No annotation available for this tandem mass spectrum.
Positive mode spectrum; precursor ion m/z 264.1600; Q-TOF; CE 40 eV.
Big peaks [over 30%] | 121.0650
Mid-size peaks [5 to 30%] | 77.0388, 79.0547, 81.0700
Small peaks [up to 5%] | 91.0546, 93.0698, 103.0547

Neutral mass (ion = [M+H]+): 264.1600 - 1.0073 = 263.1527 Da.
Elemental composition C15H21NO3 (+2.2 ppm, RDBE 6), picked from 8 formulas within 10 ppm.
Fragment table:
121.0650 C8H9O+, loss of C7H13NO2
103.0547 C8H7+, loss of C7H15NO3
91.0546 C7H7+, loss of C8H15NO3; benzyl/tropylium
81.0700 C6H9+, loss of C9H13NO3
79.0547 C6H7+, loss of C9H15NO3
77.0388 C6H5+, loss of C9H17NO3; phenyl
Explained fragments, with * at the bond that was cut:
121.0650 *Cc1ccc(C)c(O)c1
103.0547 *Cc1ccc(C)c(*)c1
91.0546 *c1ccc(C)c(*)c1
81.0700 *C1CCC(*)CC1
Taken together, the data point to Cc1ccc(CC(=O)NC2CCC(O)CC2)cc1O (C15H21NO3).
